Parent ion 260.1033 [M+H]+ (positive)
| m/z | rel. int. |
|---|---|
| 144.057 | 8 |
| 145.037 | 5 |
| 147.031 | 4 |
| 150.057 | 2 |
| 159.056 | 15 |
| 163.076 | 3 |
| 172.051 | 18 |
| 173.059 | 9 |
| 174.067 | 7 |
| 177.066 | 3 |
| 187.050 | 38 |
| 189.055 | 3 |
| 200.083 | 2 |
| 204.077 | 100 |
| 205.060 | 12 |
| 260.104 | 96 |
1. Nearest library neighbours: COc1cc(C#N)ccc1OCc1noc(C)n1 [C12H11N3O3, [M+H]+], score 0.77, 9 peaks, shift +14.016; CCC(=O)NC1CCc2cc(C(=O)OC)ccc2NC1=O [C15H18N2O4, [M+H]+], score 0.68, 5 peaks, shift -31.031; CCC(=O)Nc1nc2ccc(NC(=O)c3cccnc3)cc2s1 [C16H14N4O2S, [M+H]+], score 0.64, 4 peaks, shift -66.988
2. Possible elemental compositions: C13H13N3O3 (+1.3 ppm), C11H15F2N3S (+2.1 ppm), C12H18ClNO3 (-5.8 ppm), C13H16ClF2N (+8.1 ppm); 21 CHNOPSFCl formulas within 10 ppm
3. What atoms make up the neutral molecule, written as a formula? C13H13N3O3
4. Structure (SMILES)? CCc1nc(COc2ccc(C#N)cc2OC)no1
5. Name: 4-[(5-ethyl-1,2,4-oxadiazol-3-yl)methoxy]-3-methoxybenzonitrile
6. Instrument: Bruker timsTOF Pro 2
7. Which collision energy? 20 eV
8. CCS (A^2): 160.9
